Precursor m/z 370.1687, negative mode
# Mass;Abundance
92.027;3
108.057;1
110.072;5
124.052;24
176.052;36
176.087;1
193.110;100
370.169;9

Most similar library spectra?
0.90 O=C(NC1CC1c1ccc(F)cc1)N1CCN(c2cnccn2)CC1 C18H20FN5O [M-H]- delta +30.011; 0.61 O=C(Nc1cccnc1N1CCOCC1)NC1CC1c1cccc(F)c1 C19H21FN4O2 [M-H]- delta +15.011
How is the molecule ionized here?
[M-H]-
Monoisotopic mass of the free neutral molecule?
371.1758
Which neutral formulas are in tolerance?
C19H22FN5O2 (+0.6 ppm), C18H29NO5S (-1.8 ppm), C16H26ClF4N3 (+2.3 ppm), C16H23F2N5O3 (-2.5 ppm); 54 CHNOPSFCl formulas within 10 ppm
Which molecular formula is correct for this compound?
C19H22FN5O2
Which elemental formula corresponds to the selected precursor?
C19H21FN5O2-
Fragmentation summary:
176.052 C10H7FNO-; 124.052 C5H6N3O-; 110.072 C5H8N3-
Assigned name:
N-[(1R,2S)-2-(3-fluorophenyl)cyclopropyl]-4-(4-methoxypyrimidin-2-yl)piperazine-1-carboxamide
Candidate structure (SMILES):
COc1ccnc(N2CCN(C(=O)NC3CC3c3cccc(F)c3)CC2)n1
Instrument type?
Bruker timsTOF Pro 2
Energy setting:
20/40/60 eV combined
CCS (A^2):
193.7
